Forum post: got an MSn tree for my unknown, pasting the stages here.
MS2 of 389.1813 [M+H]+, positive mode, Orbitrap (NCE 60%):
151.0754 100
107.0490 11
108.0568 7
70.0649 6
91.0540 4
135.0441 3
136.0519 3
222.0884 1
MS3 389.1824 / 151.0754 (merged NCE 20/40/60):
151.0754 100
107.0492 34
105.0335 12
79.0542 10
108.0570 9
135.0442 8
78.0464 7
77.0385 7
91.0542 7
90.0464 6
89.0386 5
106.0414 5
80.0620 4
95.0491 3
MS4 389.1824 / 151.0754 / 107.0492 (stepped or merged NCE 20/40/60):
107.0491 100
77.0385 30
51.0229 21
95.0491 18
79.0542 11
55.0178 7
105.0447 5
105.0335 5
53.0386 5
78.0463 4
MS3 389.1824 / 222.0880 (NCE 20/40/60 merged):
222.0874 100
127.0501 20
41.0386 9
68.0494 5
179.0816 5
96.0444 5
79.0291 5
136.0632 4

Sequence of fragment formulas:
C19H25N4O5+, minus C10H14N4O3 gives C9H11O2+, minus C2H4O gives C7H7O+
C19H25N4O5+, minus C9H13NO2 gives C10H12N3O3+
{"formula": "C19H24N4O5", "smiles": "COc1ccc(CNC(=O)N2CCC(Oc3nccnc3OC)C2)cc1OC"}
